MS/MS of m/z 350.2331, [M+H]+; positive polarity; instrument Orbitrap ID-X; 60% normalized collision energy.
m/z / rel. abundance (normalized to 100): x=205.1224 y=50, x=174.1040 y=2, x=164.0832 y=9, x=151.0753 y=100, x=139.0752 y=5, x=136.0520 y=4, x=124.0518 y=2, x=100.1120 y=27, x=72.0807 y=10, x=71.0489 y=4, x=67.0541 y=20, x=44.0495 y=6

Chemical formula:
C20H31NO4
List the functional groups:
ester, methoxy, tertiary amine, benzene ring
Putative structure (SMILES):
CCN(CC)CCOC(=O)C1(c2ccc(OC)c(OC)c2)CCCC1
